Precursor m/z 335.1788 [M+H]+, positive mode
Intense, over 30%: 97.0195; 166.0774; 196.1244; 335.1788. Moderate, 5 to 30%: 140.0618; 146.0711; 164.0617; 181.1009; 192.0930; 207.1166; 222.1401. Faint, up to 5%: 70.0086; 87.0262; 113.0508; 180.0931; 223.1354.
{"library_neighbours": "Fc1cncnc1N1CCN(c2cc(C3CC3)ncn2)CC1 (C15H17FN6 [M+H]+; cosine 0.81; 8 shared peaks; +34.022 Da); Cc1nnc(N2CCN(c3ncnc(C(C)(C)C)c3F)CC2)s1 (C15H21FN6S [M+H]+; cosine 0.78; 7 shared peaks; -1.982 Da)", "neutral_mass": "334.1718", "formula": "C16H20F2N6", "fragments": "222.1401 C12H17FN3+; 196.1244 C10H15FN3+; 192.0930 C10H11FN3+; 166.0774 C8H9FN3+; 164.0617 C8H7FN3+; 146.0711 C8H8N3+; 140.0618 C6H7FN3+; 97.0195 C4H2FN2+", "smiles": "CC(C)(C)c1ncnc(N2CCN(c3ncncc3F)CC2)c1F", "instrument": "Orbitrap ID-X, MSn scans merged into one pseudo-MS2", "collision_energy": "stepped or merged NCE 20/40/45/60"}
